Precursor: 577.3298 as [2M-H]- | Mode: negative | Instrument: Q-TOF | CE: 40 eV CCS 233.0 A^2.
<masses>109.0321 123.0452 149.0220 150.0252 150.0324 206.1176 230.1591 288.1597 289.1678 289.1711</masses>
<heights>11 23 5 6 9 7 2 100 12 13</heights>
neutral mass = 289.1678
formula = C17H23NO3
rdbe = 7
groups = amide, phenol, benzene ring
smiles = CC(NC(=O)COc1ccccc1O)C1CC2CCC1C2
name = N-(1-{bicyclo[2.2.1]heptan-2-yl}ethyl)-2-(2-hydroxyphenoxy)acetamide
